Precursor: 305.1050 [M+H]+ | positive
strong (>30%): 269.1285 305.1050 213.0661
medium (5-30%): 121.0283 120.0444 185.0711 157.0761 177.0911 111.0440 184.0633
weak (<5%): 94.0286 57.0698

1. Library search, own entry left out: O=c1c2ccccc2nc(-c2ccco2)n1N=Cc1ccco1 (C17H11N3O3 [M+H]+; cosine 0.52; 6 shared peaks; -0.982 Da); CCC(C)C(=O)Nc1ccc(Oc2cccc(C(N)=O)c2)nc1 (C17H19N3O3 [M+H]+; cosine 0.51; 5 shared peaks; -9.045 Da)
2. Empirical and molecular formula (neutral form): C16H17ClN2O2
3. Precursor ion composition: C16H18ClN2O2+
4. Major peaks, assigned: 269.1285 C16H17N2O2+, 213.0661 C12H9N2O2+, 185.0711 C11H9N2O+, 184.0633 C11H8N2O+, 177.0911 C11H13O2+, 121.0283 C7H5O2+, 120.0444 C7H6NO+, 57.0698 C4H9+
5. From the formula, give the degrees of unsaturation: 9
6. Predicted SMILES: c1cnc(Cl)c(NC(=O)c2cccc(OCCCC)c2)c1
7. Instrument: Orbitrap ID-X
8. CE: merged NCE 20/30/60
